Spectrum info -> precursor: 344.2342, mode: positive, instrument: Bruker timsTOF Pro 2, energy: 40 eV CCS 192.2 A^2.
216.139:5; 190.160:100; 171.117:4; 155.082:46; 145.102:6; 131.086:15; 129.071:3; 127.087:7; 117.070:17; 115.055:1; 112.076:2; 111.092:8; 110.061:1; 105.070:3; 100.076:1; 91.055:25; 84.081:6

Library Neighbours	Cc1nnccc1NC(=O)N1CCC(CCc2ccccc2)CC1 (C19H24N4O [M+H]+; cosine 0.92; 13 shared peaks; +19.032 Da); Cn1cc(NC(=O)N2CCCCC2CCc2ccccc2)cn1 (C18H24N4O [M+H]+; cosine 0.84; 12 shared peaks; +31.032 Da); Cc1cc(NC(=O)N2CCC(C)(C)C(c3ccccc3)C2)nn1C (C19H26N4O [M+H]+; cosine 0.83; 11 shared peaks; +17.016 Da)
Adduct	[M+H]+
Candidate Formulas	C15H32F3N3S (+0.1 ppm), C20H29N3O2 (+2.8 ppm), C14H31F2N3O4 (-3.9 ppm), C13H26FN9O (+7.3 ppm); 20 CHNOPSFCl formulas within 10 ppm
Formula	C20H29N3O2
Smiles	O=C1NCCCCC1NC(=O)N1CCC(CCc2ccccc2)CC1
Name	N-(2-oxoazepan-3-yl)-4-(2-phenylethyl)piperidine-1-carboxamide
